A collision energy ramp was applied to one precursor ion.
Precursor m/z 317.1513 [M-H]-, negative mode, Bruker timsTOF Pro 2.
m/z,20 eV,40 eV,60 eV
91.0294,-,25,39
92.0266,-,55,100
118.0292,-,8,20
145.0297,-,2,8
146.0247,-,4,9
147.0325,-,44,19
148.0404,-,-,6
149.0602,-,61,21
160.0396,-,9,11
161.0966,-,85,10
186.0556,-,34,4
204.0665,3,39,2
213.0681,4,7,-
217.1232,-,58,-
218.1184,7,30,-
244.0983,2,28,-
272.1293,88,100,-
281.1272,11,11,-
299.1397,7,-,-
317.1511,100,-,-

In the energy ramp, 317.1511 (C17H21N2O4-) starts as the base peak and 92.0266 (C6H4O-) ends as it.
Main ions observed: 281.1272 C17H17N2O2-, 272.1293 C16H18NO3-, 244.0983 C14H14NO3-, 218.1184 C13H16NO2-, 217.1232 C14H17O2-, 204.0665 C11H10NO3-, 186.0556 C11H8NO2-, 161.0966 C11H13O-
Proposed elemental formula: C17H22N2O4
Annotated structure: NC(=O)C1(O)CCN(C(=O)c2cccc(OC3CCCC3)c2)C1
